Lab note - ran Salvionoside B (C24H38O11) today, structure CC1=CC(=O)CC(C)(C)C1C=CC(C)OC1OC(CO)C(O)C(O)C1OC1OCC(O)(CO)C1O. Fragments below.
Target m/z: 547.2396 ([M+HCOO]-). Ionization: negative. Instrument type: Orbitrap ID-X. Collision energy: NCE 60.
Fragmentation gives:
strong (>30%): 59.0135 [C2H3O2-] 71.0135 [C3H3O2-] 73.0291 [C3H5O2-] 89.0241 [C3H5O3-] 99.0084 [C4H3O3-] 113.0241 [C5H5O3-]
medium (5-30%): 85.0292 [C4H5O2-] 95.0135 [C5H3O2-] 101.0241 [C4H5O3-] 131.0346 [C5H7O4-]
weak (<5%): 43.0187 [C2H3O-] 191.0556 [C7H11O6-]
